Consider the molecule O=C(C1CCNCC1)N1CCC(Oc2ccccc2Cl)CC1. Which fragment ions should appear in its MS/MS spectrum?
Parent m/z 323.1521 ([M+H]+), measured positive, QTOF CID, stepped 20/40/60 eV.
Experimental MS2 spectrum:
68.051 3 C4H6N+
77.040 3 C6H5+
84.082 38 C5H10N+
94.066 8 C6H8N+
112.077 55 C6H10NO+
212.084 61 C11H15ClNO+
323.153 100 C17H24ClN2O2+
Ion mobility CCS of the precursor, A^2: 180.2
